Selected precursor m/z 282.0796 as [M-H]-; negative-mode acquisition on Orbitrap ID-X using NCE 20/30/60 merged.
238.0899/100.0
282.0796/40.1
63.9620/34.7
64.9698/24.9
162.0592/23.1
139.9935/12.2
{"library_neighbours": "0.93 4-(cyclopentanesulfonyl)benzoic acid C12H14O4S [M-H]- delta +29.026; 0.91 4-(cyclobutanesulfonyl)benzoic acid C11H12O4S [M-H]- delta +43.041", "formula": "C13H17NO4S", "precursor_ion": "C13H16NO4S-", "fragments": "238.0899 C12H16NO2S-, 162.0592 C6H12NO2S-, 139.9935 C6H4O2S-, 64.9698 HO2S-, 63.9620 O2S-", "neutral_losses": "CO2 (carbon dioxide) to 238.0899", "smiles": "O=C(O)c1ccc(S(=O)(=O)NC2CCCCC2)cc1"}
